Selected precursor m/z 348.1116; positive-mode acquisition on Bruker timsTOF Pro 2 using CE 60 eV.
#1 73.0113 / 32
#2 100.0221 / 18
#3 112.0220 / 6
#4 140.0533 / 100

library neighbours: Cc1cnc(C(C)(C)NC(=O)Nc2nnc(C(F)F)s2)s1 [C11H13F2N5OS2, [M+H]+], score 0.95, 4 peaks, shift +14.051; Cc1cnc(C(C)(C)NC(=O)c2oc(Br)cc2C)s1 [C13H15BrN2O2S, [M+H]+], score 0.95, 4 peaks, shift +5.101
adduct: [M+H]+
formula: C13H16F3N5OS
fragments: 140.0533 C7H10NS+, 100.0221 C4H6NS+
groups: urea; pyrazole; thiazole; trifluoromethyl
smiles: Cc1cnc(C(C)(C)NC(=O)Nc2cnn(CC(F)(F)F)c2)s1
